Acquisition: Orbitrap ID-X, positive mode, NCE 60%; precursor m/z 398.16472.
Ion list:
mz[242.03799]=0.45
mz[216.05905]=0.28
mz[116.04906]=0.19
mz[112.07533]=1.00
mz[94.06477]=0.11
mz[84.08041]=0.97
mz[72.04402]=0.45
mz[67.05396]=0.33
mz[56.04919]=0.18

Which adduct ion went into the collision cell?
[M+H]+
Give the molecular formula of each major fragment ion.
112.07533 C6H10NO+, 84.08041 C5H10N+, 72.04402 C3H6NO+
Which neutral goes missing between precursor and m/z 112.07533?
C14H14N4OS
Marker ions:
84.08041 = tetrahydropyridinium (piperidine type)
So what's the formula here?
C20H23N5O2S
Equivalents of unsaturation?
12
Structural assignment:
CN(C)C(=O)N1CCC(C(=O)Nc2ncc(Cc3ccc(C#N)cc3)s2)CC1
